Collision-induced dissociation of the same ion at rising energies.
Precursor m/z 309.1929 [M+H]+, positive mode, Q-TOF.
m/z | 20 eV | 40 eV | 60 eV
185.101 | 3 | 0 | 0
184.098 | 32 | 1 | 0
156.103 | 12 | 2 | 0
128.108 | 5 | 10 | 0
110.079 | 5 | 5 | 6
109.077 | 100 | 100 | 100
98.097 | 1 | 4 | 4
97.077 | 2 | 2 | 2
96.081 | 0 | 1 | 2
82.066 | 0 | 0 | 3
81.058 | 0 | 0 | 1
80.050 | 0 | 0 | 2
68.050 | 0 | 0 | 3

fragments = 184.098 C9H14NO3+, 156.103 C8H14NO2+, 128.108 C7H14NO+, 109.077 C6H9N2+
formula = C15H24N4O3
smiles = COC1CCCCN(CC(=O)NCc2cn(C)nc2C)C1=O
name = N-[(1,3-dimethyl-1H-pyrazol-4-yl)methyl]-2-(3-methoxy-2-oxoazepan-1-yl)acetamide
